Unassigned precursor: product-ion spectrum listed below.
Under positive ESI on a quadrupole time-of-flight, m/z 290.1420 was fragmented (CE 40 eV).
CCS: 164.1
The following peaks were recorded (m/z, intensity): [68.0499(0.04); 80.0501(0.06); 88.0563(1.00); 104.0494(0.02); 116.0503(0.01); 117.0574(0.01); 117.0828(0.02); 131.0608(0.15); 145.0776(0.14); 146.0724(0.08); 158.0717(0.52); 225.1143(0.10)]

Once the [M+H]+ adduct is accounted for, M = 290.1420 - 1.0073 = 289.1347 Da.
Accurate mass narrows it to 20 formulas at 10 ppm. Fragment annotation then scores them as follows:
C11H17F2N5O2 -1.1 ppm, 69%
C12H21FN3O2P -2.8 ppm, 69%
C14H16FN5O +2.9 ppm, 100%
C11H20FN5OS -8.8 ppm, 69%
Chosen: C14H16FN5O. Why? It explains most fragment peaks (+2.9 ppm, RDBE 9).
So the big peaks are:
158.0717 C9H8N3+, loss of C5H9FN2O
145.0776 C6H10FN2O+, loss of C8H7N3
88.0563 C4H7FN+, loss of C10H10N4O
68.0499 C4H6N+, loss of C10H11FN4O
Structural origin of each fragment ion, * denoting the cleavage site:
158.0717 *Cc1ncnn1-c1ccccc1
145.0776 *CN1CC(F)CC1C(N)=O
88.0563 *C1CC(F)CN1*
The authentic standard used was (2S,4R)-4-fluoro-1-[(1-phenyl-1H-1,2,4-triazol-5-yl)methyl]pyrrolidine-2-carboxamide, C14H16FN5O, SMILES NC(=O)C1CC(F)CN1Cc1ncnn1-c1ccccc1.
